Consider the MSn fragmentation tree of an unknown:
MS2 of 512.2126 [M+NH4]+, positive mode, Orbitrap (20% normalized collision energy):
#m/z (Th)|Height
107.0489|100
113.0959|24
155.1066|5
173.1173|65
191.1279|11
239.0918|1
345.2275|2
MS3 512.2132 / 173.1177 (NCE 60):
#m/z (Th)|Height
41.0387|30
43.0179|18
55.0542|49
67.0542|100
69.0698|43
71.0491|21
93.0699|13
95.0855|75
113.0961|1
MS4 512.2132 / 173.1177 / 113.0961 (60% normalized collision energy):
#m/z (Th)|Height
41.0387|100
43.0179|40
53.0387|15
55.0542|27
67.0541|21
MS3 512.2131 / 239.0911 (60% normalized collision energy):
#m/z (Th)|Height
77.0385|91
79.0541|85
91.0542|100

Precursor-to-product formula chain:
C24H34NO11+, minus C12H19NO6 gives C12H15O5+
{"formula": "C24H30O11", "class": "Organic oxygen compounds > Organooxygen compounds > Carbohydrates and carbohydrate conjugates", "smiles": "CC(O)C(O)(Cc1ccc(O)cc1)C(=O)OCc1ccc(OC2OC(CO)C(O)C(O)C2O)cc1", "name": "challenge-204"}
